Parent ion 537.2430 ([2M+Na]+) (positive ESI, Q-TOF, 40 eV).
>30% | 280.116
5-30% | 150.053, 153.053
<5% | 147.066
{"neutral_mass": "257.1263", "formula": "C12H19NO5", "smiles": "O=C(O)CC1COCCN1C(=O)COCC1CC1", "name": "2-{4-[2-(cyclopropylmethoxy)acetyl]morpholin-3-yl}acetic acid"}
